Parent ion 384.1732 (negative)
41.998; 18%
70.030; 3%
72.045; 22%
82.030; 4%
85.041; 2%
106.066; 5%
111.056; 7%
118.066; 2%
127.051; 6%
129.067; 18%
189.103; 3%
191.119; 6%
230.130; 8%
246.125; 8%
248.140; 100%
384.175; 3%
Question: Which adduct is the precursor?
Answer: [M-H]-
Question: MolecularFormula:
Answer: C21H24FN3O3
Question: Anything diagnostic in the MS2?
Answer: 41.998 = cyanate
Question: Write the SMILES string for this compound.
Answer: c1(CC(=O)N2CC(O)CC2C(=O)NCc2ccncc2CC)ccccc1F
Question: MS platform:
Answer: Orbitrap ID-X, MSn scans merged into one pseudo-MS2
Question: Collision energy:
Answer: stepped or merged NCE 20/30/40/60
